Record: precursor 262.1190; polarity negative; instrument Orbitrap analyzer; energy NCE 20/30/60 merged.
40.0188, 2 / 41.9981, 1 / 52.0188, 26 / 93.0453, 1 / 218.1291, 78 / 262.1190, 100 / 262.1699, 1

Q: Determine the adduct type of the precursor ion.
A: [M-H]-
Q: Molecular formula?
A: C13H17N3O3
Q: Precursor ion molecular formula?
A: C13H16N3O3-
Q: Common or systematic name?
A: 3-methyl-1-(6-methylpyridazine-3-carbonyl)piperidine-3-carboxylic acid
Q: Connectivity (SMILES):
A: Cc1ccc(C(=O)N2CCCC(C)(C(=O)O)C2)nn1
